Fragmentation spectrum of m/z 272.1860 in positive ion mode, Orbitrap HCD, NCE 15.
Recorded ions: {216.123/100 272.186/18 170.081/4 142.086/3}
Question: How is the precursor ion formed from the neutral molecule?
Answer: [M+H]+
Question: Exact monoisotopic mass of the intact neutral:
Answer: 271.1784
Question: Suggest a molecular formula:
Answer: C14H25NO4
Question: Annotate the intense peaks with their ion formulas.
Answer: 216.123 C10H18NO4+; 170.081 C8H12NO3+; 142.086 C7H12NO2+
Question: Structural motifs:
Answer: ester; amide; piperidine
Question: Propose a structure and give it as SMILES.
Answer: CCOC(=O)C1CCN(C(=O)COC(C)CC)CC1
Question: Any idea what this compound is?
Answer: Ethyl 1-(2-butan-2-yloxyacetyl)piperidine-4-carboxylate
